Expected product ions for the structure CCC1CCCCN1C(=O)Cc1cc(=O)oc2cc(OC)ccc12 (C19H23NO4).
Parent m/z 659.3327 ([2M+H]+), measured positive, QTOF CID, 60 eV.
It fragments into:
217.050 ... 21
140.108 ... 1000
114.130 ... 29
112.112 ... 76
111.083 ... 23
97.101 ... 56
95.086 ... 21
84.080 ... 54
